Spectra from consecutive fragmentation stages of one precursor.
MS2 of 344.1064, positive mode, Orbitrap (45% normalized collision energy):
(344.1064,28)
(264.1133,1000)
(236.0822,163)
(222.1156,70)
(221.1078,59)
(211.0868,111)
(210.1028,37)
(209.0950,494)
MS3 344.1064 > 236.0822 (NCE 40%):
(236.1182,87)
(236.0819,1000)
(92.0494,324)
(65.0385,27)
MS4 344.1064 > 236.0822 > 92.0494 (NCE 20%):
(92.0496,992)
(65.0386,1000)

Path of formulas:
C17H18N3O3S+ -(C3H8O2S)-> C14H10N3O+ -(C8H4N2O)-> C6H6N+
Q: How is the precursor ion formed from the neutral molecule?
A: [M+H]+
Q: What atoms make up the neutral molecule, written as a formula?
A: C17H17N3O3S
Q: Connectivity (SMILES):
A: c1(-n2cnc3ccccc32)ccc(NC(=O)CCS(C)(=O)=O)cc1
